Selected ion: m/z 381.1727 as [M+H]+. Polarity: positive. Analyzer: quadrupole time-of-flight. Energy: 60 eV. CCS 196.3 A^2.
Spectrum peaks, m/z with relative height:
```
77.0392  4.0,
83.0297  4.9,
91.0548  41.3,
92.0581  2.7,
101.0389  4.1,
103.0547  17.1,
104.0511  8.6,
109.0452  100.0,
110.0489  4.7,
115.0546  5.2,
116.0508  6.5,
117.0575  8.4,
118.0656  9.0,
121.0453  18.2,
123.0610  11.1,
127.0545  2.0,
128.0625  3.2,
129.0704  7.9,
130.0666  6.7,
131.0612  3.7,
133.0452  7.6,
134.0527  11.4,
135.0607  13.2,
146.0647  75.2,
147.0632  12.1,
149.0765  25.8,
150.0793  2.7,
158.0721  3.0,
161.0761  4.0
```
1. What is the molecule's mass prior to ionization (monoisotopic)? 380.1649
2. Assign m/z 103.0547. C8H7+
3. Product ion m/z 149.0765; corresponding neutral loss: C11H12N4O2
4. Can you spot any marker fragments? 109.0452 = fluorobenzyl
5. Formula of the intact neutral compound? C21H21FN4O2
6. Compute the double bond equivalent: 13
7. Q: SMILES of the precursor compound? O=C(Cn1cc(-c2ccccc2)nn1)NC1(c2cccc(F)c2)CCOCC1
8. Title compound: N-[4-(3-fluorophenyl)oxan-4-yl]-2-(4-phenyl-1H-1,2,3-triazol-1-yl)acetamide
